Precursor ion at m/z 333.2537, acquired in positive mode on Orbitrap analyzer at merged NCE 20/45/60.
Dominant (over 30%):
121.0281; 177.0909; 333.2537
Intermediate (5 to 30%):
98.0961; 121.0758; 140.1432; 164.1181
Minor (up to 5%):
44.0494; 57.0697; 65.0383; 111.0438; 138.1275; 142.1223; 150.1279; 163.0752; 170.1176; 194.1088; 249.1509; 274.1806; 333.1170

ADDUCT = [M+H]+
FORMULA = C20H32N2O2
SMILES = CCCCOc1ccc(C(=O)NCC2CCN(C(C)C)CC2)cc1
